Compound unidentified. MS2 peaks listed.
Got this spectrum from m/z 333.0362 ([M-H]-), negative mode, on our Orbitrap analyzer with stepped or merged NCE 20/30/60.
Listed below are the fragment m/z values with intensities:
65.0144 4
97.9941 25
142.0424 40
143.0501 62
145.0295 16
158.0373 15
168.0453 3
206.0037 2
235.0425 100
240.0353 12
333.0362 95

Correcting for [M-H]-, the parent compound comes out at 333.0362 + 1.0073 = 334.0435 Da.
55 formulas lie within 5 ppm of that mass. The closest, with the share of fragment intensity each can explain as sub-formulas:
C12H12F2N2O5S -0.1 ppm, 100%
C9H15N6O2PS2 -0.2 ppm, 100%
C10H15ClN6OS2 -0.8 ppm, 100%
C15H14N2O3S2 -3.3 ppm, 100%
Tie-break: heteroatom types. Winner C15H14N2O3S2 (-3.3 ppm, RDBE 10); runner-up C12H12F2N2O5S needs more element kinds.
Assigned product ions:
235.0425 C12H11O3S-, loss of C3H2N2S
143.0501 C10H7O-, loss of C5H6N2O2S2
142.0424 C10H6O-, loss of C5H7N2O2S2
97.9941 C3H2N2S-, loss of C12H11O3S
Substructures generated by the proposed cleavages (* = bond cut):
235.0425 *S(=O)(=O)c1ccc(OCC)c2ccccc12
143.0501 *Oc1ccc(*)c2ccccc12
142.0424 *Oc1ccc(*)c2ccccc12
97.9941 *Nc1nccs1
Pretty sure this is CCOc1ccc(S(=O)(=O)Nc2nccs2)c2ccccc12 - formula checks out as C15H14N2O3S2.
